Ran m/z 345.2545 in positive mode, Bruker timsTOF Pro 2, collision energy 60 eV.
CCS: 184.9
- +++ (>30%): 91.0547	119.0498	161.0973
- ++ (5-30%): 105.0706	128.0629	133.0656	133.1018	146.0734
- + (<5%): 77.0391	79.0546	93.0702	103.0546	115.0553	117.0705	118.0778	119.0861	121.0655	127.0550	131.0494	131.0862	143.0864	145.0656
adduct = [M+H]+
formula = C21H32N2O2
smiles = CC(C)C(=O)NCC1CCCN(Cc2cccc3c2OC(C)(C)C3)C1
name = N-({1-[(2,2-dimethyl-2,3-dihydro-1-benzofuran-7-yl)methyl]piperidin-3-yl}methyl)-2-methylpropanamide
